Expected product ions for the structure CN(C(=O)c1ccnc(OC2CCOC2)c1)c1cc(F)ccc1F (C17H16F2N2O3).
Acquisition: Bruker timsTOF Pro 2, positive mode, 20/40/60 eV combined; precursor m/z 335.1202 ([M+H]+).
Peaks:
<peaks>
71.049 (4%)
77.026 (2%)
94.029 (4%)
95.037 (19%)
122.024 (6%)
142.047 (11%)
170.042 (6%)
219.073 (3%)
220.059 (4%)
237.084 (2%)
247.068 (8%)
265.079 (100%)
335.121 (19%)
</peaks>
CCS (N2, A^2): 173.7
